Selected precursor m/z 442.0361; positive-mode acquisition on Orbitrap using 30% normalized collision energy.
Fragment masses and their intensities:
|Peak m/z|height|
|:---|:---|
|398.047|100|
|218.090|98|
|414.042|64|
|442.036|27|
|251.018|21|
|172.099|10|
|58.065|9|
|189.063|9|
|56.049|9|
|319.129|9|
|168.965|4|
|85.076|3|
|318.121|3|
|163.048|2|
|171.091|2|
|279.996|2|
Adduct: [M+H]+
Formula: C18H15BrF3N3O2
Precursor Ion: C18H16BrF3N3O2+
Smiles: c1c(N2CCN(C(=O)Cc3ccccc3Br)CC2=O)ccnc1C(F)(F)F
Name: 4-[2-(2-Bromophenyl)acetyl]-1-[2-(trifluoromethyl)pyridin-4-yl]piperazin-2-one
